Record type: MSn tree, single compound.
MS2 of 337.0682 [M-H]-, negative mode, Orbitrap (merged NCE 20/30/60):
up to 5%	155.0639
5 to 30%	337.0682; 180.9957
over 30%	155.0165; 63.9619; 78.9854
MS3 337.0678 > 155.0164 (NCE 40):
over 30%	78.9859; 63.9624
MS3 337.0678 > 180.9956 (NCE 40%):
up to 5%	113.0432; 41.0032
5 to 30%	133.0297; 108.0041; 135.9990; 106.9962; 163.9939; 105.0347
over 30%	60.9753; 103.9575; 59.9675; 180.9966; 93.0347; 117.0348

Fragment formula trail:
C15H17N2O3S2- -(C8H10N2OS)-> C7H7O2S-
C15H17N2O3S2- -(C7H12N2S)-> C8H5O3S-
Question: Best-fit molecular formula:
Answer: C15H18N2O3S2
Question: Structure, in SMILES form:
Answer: CC(C)(C)c1csc(NC(=O)CS(=O)(=O)c2ccccc2)n1
